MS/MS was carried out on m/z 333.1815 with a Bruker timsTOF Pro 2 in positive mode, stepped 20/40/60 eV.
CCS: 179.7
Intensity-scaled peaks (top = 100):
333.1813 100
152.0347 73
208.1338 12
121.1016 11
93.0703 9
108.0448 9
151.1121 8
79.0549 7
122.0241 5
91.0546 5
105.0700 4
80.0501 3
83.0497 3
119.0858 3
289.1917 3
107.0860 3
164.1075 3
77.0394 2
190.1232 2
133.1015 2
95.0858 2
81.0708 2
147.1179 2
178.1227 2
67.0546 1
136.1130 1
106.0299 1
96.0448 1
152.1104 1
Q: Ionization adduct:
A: [M+H]+
Q: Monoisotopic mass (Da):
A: 332.1736
Q: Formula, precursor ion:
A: C18H25N2O4+
Q: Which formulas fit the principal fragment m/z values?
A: 208.1338 C12H18NO2+; 152.0347 C7H6NO3+; 121.1016 C9H13+; 108.0448 C6H6NO+; 93.0703 C7H9+
Q: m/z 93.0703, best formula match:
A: C7H9+
Q: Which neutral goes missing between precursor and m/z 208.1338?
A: C6H7NO2
Q: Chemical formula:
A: C18H24N2O4
Q: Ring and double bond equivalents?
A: 8
Q: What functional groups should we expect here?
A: carboxylic acid; amide; pyrrolidine
Q: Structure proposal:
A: Cn1c(C(=O)O)ccc1C(=O)N1CC2(CCOCC2)C2CCCC21
